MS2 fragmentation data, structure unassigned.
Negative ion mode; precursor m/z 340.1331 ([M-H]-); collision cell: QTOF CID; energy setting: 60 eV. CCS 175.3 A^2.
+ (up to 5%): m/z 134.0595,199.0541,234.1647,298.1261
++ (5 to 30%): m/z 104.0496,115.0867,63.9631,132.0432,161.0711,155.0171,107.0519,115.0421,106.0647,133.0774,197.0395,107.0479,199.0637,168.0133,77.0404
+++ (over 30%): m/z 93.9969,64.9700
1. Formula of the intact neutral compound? C15H23N3O4S
2. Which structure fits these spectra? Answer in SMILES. CNS(=O)(=O)c1cccc(CNC(=O)C(NC(C)=O)C(C)C)c1
